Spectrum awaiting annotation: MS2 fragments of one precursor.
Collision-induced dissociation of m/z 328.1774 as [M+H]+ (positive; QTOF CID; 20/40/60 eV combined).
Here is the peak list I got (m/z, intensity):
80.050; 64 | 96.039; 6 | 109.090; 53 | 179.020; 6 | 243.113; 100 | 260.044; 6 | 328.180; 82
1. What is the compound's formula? C17H21N5O2
2. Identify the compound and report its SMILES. c1cc(OCCN2CC(OC)C(c3cn(C)nn3)C2)ccc1C#N
